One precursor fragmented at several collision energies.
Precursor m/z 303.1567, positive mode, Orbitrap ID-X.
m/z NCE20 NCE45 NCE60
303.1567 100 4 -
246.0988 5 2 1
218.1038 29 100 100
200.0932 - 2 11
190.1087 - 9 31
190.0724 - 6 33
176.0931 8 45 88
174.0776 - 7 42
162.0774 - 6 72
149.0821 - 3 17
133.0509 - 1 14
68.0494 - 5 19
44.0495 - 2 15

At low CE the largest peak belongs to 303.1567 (C14H19N6O2+); by high CE, 218.1038 (C10H12N5O+) is largest.
{"adduct": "[M+H]+", "fragments": "218.1038 C10H12N5O+, 200.0932 C10H10N5+, 190.1087 C9H12N5+, 190.0724 C8H8N5O+, 176.0931 C8H10N5+, 174.0776 C8H8N5+, 162.0774 C7H8N5+, 133.0509 C6H5N4+", "formula": "C14H18N6O2", "name": "N-cyclopropyl-4-{1-methyl-1H-pyrazolo[3,4-d]pyrimidin-4-yl}morpholine-2-carboxamide", "smiles": "Cn1ncc2c(N3CCOC(C(=O)NC4CC4)C3)ncnc21"}
